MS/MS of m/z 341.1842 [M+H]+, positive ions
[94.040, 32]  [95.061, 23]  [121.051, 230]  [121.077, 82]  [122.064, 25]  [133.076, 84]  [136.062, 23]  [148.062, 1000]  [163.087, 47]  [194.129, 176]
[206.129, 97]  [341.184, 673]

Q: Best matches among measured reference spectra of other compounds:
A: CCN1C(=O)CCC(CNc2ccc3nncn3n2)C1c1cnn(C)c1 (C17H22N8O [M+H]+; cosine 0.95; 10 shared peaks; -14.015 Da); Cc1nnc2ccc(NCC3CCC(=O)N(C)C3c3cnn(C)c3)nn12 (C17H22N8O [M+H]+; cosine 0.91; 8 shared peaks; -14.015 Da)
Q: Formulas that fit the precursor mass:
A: C13H29FN4OS2 (+0.7 ppm), C16H20N8O (+2.7 ppm), C17H34Cl2S (+3.2 ppm), C21H22F2N2 (+5.3 ppm), C13H30ClN4O2P (-7.5 ppm); 39 CHNOPSFCl formulas within 10 ppm
Q: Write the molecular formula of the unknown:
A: C16H20N8O
Q: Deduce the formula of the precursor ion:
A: C16H21N8O+
Q: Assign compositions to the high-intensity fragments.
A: 194.129 C10H16N3O+, 148.062 C6H6N5+, 121.051 C5H5N4+
Q: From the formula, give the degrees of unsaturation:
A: 11
Q: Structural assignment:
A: CN1C(=O)CCC(CNc2ccc3nncn3n2)C1c1cnn(C)c1
Q: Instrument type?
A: Bruker timsTOF Pro 2
Q: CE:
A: 20/40/60 eV combined
Q: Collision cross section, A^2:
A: 181.5
